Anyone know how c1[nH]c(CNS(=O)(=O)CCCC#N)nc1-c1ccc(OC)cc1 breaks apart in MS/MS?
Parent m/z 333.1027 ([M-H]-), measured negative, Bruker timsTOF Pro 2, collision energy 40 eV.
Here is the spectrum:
78.972 = 3 (HNO2S-); 79.980 = 100 (H2NO2S-); 93.996 = 32 (CH4NO2S-); 147.023 = 93 (C4H7N2O2S-)
CCS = 199.5
